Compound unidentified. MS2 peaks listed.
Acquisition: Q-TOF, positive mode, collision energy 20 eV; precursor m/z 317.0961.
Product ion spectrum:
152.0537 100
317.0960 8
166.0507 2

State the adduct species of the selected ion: [M+H]+
What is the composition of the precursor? C16H17N2O3S+
Fragment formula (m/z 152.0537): C8H10NS+
The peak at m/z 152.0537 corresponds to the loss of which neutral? C8H7NO3
Deduce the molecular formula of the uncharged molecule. C16H16N2O3S
Please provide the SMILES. O=C(O)c1cccc(C(=O)NC2(c3nccs3)CCCC2)c1
